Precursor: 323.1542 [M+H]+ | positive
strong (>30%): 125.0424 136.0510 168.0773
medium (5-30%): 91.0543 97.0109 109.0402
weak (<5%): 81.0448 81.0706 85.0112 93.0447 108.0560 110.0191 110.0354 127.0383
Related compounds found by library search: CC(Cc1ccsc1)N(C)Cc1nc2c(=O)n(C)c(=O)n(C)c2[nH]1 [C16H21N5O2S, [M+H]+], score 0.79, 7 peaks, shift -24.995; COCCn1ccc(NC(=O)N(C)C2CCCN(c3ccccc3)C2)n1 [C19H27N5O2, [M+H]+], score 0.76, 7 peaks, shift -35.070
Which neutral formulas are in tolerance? C23H18N2 (-0.2 ppm), C15H19F5N2 (+0.3 ppm), C15H22N4O2S (+1.8 ppm), C12H26N4O2S2 (-8.7 ppm); 37 CHNOPSFCl formulas within 10 ppm
Give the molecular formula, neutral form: C15H22N4O2S
Assigned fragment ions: 168.0773 C7H10N3O2+, 136.0510 C6H6N3O+, 125.0424 C7H9S+, 109.0402 C5H5N2O+, 108.0560 C5H6N3+, 97.0109 C5H5S+, 81.0448 C4H5N2+
Can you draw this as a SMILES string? c1(C)ccc(C(C)N(C)C(=O)Nc2cnn(CCOC)c2)s1
Instrument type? Bruker timsTOF Pro 2
Energy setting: 40 eV
CCS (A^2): 180.9
